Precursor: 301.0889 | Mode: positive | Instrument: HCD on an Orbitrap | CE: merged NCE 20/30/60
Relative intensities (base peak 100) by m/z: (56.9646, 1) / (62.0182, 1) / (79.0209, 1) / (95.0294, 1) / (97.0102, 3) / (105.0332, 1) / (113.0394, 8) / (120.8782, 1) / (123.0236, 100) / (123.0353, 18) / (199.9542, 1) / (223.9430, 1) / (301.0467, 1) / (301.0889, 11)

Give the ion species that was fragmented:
[M+H]+
Deduce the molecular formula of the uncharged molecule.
C15H10F2N4O
What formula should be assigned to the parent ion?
C15H11F2N4O+
Formula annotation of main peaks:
123.0236 C7H4FO+
Neutral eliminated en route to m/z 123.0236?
C8H7FN4
Translate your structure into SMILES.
Nc1nc(-c2ccc(F)cc2)nn1C(=O)c1ccc(F)cc1
